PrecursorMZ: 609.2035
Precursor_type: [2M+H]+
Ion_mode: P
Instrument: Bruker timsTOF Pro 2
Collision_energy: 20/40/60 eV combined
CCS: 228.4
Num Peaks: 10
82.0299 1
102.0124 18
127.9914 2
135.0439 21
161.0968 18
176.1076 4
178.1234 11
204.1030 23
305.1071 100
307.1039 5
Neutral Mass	304.0994
Formula	C14H16N4O2S
Smiles	COc1cccc(C2CCCN2C(=O)Nc2nncs2)c1
Name	2-(3-methoxyphenyl)-N-(1,3,4-thiadiazol-2-yl)pyrrolidine-1-carboxamide
